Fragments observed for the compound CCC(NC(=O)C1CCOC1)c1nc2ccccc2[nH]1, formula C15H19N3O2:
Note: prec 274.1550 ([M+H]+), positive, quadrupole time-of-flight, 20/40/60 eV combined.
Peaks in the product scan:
92.050 [70] C6H6N+
118.053 [26] C7H6N2+
119.061 [78] C7H7N2+
131.061 [86] C8H7N2+
132.069 [34] C8H8N2+
159.092 [999] C10H11N2+
176.119 [74] C10H14N3+
274.156 [577] C15H20N3O2+
Ion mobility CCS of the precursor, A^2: 163.6
